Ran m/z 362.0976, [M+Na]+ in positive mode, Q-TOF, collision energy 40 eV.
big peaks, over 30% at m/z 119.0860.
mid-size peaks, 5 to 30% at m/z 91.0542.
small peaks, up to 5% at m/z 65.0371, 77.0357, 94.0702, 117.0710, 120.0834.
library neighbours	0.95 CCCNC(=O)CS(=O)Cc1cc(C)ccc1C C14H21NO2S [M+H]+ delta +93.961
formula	C15H21N3O2S2
precursor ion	C15H21N3NaO2S2+
fragments	119.0860 C9H11+; 91.0542 C7H7+
diagnostic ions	91.0542 = benzyl/tropylium
groups	sulfone; benzene ring
name	5-[(2,6-dimethylphenyl)methanesulfonyl]-N-(2-methylpropyl)-1,3,4-thiadiazol-2-amine
smiles	Cc1cccc(C)c1CS(=O)(=O)c1nnc(NCC(C)C)s1
